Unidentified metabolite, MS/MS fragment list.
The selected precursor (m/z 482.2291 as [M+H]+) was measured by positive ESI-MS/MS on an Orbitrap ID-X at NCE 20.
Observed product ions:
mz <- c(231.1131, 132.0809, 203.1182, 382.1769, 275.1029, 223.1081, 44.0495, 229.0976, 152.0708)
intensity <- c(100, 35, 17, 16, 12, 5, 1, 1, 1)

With [M+H]+ as the ion type, we get M = 482.2291 - 1.0073 = 481.2218.
101 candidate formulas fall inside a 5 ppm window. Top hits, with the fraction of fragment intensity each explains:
C19H31N9O4S -0.3 ppm, 100%
C26H31N3O6 +1.1 ppm, 100%
C23H32FN3O7 -1.3 ppm, 92%
C24H33F2N3O3S +1.6 ppm, 100%
C27H27N7O2 -1.7 ppm, 83%
Fragment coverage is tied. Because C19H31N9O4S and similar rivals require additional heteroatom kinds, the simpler C26H31N3O6 is chosen (+1.1 ppm; RDBE 13).
Sub-formulas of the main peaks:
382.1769 C21H24N3O4+, loss of C5H8O2 (Boc group as isobutene + CO2)
275.1029 C14H15N2O4+, loss of C12H17NO2
231.1131 C13H15N2O2+, loss of C13H17NO4
203.1182 C12H15N2O+, loss of C14H17NO5
132.0809 C9H10N+, loss of C17H22N2O6
For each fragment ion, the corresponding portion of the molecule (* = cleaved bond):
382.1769 *N1Cc2ccccc2CC1C(=O)NC(C)C(=O)Nc1ccc2c(c1)OCCO2
203.1182 *C(C)NC(=O)C1Cc2ccccc2CN1*
132.0809 *C1Cc2ccccc2CN1*
Verdict: c1cccc2c1CC(C(=O)NC(C)C(=O)Nc1ccc3c(c1)OCCO3)N(C(=O)OC(C)(C)C)C2 (formula C26H31N3O6).
Assign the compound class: Carboxylic acids and derivatives / Amino acids, peptides, and analogues
